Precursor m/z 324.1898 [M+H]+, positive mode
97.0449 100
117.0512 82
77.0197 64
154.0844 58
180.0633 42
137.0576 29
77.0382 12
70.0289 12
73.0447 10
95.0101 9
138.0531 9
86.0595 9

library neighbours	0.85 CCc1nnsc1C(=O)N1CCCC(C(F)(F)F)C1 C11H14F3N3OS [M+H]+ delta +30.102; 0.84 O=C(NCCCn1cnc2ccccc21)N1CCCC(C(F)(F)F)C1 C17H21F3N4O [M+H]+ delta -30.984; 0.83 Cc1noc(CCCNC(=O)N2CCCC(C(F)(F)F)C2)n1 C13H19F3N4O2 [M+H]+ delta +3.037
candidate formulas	C15H28F2NO2P (-0.2 ppm), C14H24F3N3O2 (+1.4 ppm), C12H29N5OS2 (+3.6 ppm), C7H21F4N9O (+6.2 ppm), C14H30ClN3OS (+8.4 ppm); 24 CHNOPSFCl formulas within 10 ppm
formula	C14H24F3N3O2
fragments	180.0633 C7H9F3NO+; 154.0844 C6H11F3N+; 137.0576 C6H8F3+; 117.0512 C6H7F2+; 97.0449 C6H6F+; 77.0197 C3H3F2+; 73.0447 C4H6F+; 70.0289 C3H4NO+
groups	amide; urea; piperidine; trifluoromethyl
smiles	CC(C)NC(=O)CC(C)NC(=O)N1CCCC(C(F)(F)F)C1
instrument	Bruker timsTOF Pro 2
collision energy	60 eV
ccs	173.3
